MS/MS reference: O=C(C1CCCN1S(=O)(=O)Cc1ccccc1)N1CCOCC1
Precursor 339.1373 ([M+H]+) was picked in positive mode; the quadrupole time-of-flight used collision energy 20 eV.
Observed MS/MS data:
**minor (<5%)** 233.078, 339.138
**moderate (5-30%)** 114.055, 183.113
**major (>30%)** 91.054, 160.113, 231.080, 275.176
Collision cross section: 170.6
